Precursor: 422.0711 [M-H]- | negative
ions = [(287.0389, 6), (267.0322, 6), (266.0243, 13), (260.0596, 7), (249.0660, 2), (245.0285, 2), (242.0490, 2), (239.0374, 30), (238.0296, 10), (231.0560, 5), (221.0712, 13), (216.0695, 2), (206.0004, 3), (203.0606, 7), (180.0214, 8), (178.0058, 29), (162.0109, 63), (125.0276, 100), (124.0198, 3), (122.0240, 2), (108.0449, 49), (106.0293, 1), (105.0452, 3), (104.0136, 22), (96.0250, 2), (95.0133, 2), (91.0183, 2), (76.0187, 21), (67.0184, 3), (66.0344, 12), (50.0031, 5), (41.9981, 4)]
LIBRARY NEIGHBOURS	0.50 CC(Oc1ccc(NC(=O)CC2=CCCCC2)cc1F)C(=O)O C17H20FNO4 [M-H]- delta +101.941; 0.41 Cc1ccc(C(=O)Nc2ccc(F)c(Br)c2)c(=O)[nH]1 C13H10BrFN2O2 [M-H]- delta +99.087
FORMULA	C22H15ClFN3O3
PRECURSOR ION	C22H14ClFN3O3-
FRAGMENTS	287.0389 C15H9ClFN2O-; 267.0322 C15H8ClN2O-; 239.0374 C14H8ClN2-; 231.0560 C15H7N2O-; 108.0449 C6H6NO-; 104.0136 C6H2NO-; 76.0187 C5H2N-; 66.0344 C4H4N-
SMILES	c1(Oc2ccc(NC(=O)c3ccc(C)[nH]c3=O)cc2F)ccnc2cc(Cl)ccc12
INSTRUMENT	Orbitrap ID-X
COLLISION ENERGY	NCE 60%
